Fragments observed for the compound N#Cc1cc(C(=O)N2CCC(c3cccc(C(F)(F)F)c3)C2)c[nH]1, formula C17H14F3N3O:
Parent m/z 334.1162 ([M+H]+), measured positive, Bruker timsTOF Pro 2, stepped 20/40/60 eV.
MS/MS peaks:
91.0296(62)
119.0244(545)
129.0697(24)
130.0780(28)
159.0463(164)
164.0440(52)
179.0673(74)
196.0939(144)
199.0735(136)
216.1003(84)
294.1045(76)
334.1167(999)
CCS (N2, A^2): 179.8
